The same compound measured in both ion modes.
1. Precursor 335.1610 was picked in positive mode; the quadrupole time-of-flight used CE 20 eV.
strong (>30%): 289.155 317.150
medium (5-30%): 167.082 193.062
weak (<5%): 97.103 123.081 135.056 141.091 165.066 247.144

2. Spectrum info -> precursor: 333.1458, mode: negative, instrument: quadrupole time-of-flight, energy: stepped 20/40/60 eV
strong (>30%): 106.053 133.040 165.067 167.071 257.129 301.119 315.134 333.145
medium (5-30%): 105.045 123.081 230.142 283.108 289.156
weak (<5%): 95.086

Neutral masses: 334.1537 from 335.1610 as [M+H]+; 334.1531 from 333.1458 as [M-H]-.
What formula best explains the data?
C17H22N2O5
Assigned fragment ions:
from the [M-H]- precursor, 315.134 C17H19N2O4-, 301.119 C16H17N2O4-, 167.071 C9H11O3-, 165.067 C8H9N2O2-, 106.053 C6H6N2-
2D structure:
COC(=O)Nc1ccc(NC(=O)CC2(C(=O)O)CCCCC2)cc1
